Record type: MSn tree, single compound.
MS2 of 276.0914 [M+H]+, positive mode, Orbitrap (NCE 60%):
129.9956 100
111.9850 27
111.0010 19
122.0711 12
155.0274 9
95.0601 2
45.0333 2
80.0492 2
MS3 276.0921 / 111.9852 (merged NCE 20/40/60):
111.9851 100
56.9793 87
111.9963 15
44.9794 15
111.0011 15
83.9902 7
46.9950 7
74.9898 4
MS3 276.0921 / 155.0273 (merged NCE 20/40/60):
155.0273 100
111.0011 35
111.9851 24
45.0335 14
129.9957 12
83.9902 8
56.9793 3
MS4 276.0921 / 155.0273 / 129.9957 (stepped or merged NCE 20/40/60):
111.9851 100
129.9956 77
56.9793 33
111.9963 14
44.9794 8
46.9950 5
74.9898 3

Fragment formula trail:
C12H14N5OS+, minus C8H12N4 gives C4H2NOS+
C12H14N5OS+, minus C6H7N3 gives C6H7N2OS+
- What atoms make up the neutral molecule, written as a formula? C12H13N5OS
- Deduced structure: O=C(c1cscn1)N1CCN(c2ncccn2)CC1
